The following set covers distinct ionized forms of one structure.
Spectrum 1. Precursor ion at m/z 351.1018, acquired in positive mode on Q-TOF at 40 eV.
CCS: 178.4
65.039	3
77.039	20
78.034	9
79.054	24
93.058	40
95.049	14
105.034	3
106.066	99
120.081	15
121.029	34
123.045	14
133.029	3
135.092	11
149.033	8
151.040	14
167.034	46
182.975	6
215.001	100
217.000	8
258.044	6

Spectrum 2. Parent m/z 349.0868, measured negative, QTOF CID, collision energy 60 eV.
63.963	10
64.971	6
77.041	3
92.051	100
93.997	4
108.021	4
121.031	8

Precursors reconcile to 350.0945 from 351.1018 as [M+H]+, 350.0941 from 349.0868 as [M-H]-.
What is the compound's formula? C16H18N2O5S. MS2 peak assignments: from the [M-H]- precursor, 121.031 C7H5O2-, 93.997 CH4NO2S-, 92.051 C6H6N-, 64.971 HO2S-, 63.963 O2S-. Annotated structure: O=S(=O)(c1cc(C(=O)O)ccc1OC)N(C)CCc1ccccn1.
